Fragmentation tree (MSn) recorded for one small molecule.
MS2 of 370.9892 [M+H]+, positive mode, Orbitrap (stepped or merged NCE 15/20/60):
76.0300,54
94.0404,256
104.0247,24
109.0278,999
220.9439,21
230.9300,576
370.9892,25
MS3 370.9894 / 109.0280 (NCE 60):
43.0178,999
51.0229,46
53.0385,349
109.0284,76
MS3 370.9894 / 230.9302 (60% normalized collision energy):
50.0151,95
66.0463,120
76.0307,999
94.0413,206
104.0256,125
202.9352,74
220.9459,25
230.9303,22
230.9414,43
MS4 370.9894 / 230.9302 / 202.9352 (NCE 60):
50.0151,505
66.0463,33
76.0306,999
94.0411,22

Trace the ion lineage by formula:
C13H12IN2O3+, minus C7H7IN2O gives C6H5O2+
C13H12IN2O3+, minus C6H8N2O2 gives C7H4IO+, minus CO gives C6H4I+
FORMULA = C13H11IN2O3
SMILES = Cc1occc1C(=O)NNC(=O)c1ccccc1I
NAME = N'-(2-iodobenzoyl)-2-methyl-3-furohydrazide
